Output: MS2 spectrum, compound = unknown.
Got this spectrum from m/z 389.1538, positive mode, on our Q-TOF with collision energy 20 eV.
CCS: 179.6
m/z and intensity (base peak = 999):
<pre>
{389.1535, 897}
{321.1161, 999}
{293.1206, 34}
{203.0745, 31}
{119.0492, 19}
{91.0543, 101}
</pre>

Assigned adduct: [M+H]+. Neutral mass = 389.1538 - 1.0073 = 388.1465 Da.
Formula: C18H18F2N6O2, +1.5 ppm, RDBE 12 (one of 125 candidates at 10 ppm).
Candidate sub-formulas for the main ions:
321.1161 C15H15F2N4O2+, loss of C3H4N2
293.1206 C14H15F2N4O+, loss of C4H4N2O
203.0745 C7H9F2N4O+, loss of C11H10N2O
91.0543 C7H7+, loss of C11H12F2N6O2; benzyl/tropylium
Which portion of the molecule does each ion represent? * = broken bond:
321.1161 *Cc1ccc(C(=O)N2CCn3c(nn(CC(F)F)c3=O)C2)cc1
203.0745 *N1CCn2c(nn(CC(F)F)c2=O)C1
91.0543 *Cc1ccc(*)cc1
The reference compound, O=C(c1ccc(Cn2cccn2)cc1)N1CCn2c(nn(CC(F)F)c2=O)C1, has the formula C18H18F2N6O2.
